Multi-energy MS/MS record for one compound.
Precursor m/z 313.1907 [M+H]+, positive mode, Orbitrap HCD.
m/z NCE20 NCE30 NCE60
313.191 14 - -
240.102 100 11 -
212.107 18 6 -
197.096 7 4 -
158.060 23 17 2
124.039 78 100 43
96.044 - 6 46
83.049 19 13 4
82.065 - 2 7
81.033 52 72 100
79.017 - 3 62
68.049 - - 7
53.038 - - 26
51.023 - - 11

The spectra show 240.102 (C15H14NO2+) as the strongest signal at low energy, with 81.033 (C5H5O+) taking its place at high energy.
Main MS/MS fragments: 240.102 C15H14NO2+; 212.107 C14H14NO+; 158.060 C10H8NO+; 124.039 C6H6NO2+; 96.044 C5H6NO+; 83.049 C5H7O+; 81.033 C5H5O+; 79.017 C5H3O+
Based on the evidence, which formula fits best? C19H24N2O2
What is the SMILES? CCN(CC)Cc1ccc(C(=O)NC2Cc3ccccc3C2)o1
